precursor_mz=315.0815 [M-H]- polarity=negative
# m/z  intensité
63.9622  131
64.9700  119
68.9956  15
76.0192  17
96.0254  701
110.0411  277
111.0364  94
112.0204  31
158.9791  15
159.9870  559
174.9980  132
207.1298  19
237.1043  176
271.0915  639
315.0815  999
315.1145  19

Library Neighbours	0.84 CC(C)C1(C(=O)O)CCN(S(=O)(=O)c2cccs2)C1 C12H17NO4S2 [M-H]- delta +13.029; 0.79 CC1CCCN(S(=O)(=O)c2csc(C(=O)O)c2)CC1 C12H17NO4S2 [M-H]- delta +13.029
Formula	C13H17FN2O4S
Rdbe	6
Smiles	CCC1(C(=O)O)CCN(S(=O)(=O)c2cncc(F)c2)CC1
Instrument	Orbitrap ID-X
Collision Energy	merged NCE 20/30/45/60
